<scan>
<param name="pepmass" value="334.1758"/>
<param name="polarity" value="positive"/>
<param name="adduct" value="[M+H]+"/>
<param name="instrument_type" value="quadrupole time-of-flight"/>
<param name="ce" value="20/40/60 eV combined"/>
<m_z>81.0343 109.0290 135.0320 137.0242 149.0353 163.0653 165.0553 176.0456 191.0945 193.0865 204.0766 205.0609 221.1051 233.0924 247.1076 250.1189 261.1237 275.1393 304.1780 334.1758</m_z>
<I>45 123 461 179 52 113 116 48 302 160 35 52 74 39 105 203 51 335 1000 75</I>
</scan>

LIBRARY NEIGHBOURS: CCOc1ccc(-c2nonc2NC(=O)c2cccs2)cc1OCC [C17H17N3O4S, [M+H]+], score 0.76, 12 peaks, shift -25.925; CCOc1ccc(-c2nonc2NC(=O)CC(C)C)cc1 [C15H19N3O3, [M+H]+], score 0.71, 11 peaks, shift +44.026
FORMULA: C17H23N3O4
SMILES: CCOc1ccc(-c2nonc2NC(=O)CC(C)C)cc1OCC
